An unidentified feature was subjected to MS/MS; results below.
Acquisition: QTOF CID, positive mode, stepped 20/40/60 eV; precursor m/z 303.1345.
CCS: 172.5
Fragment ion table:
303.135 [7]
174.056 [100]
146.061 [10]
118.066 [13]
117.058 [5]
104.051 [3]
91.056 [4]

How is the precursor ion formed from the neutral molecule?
[M+H]+
PRECURSOR_FORMULA:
C16H19N2O4+
Main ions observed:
174.056 C10H8NO2+, 146.061 C9H8NO+, 118.066 C8H8N+
How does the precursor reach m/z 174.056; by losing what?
C6H11NO2
Which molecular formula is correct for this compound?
C16H18N2O4
From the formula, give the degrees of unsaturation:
9
Write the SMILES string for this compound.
C1CC(C(=O)O)CN(C(=O)c2ccc3c(c2)CCC(=O)N3)C1
